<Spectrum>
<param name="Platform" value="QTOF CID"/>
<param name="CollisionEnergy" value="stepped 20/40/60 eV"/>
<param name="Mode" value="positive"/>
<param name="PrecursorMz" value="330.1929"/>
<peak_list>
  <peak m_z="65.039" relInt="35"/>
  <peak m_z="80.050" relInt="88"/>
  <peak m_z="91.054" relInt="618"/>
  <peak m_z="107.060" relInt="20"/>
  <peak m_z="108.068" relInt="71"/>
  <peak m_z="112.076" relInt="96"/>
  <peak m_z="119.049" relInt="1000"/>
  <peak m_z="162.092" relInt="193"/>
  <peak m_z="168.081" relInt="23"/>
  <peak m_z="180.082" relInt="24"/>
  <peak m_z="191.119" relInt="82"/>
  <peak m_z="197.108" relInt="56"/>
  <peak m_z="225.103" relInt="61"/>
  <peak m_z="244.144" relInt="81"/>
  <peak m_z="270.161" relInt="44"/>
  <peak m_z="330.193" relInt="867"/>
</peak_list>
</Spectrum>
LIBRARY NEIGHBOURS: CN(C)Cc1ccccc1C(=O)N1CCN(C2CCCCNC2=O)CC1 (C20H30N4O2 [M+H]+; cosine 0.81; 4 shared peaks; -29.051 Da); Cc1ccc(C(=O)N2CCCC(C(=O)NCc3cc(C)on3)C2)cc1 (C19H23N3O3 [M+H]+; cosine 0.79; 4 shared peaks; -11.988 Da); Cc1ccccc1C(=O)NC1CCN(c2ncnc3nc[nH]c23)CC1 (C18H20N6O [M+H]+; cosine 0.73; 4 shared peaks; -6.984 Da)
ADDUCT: [M+H]+
FORMULA: C17H23N5O2
DIAGNOSTIC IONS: 91.054 = benzyl/tropylium
GROUPS: amide; methoxy; tertiary amine; benzene ring; pyrrolidine
SMILES: COC1CN(Cc2cccc(C(=O)N(C)C)c2)CC1c1c[nH]nn1
